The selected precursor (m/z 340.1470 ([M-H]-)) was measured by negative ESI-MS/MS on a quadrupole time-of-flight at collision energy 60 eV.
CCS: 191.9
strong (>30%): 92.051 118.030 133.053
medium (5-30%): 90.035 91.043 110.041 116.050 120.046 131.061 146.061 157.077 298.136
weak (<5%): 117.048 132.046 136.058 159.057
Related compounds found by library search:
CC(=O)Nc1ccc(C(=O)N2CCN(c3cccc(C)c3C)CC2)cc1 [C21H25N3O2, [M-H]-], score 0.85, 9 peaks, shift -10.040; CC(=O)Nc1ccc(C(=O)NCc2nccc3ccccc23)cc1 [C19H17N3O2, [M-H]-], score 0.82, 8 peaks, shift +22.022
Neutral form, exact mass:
341.1540
What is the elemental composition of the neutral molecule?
C19H20FN3O2
RDBE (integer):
11
Candidate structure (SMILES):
CC(=O)Nc1ccc(C(=O)N2CCN(c3ccccc3F)CC2)cc1
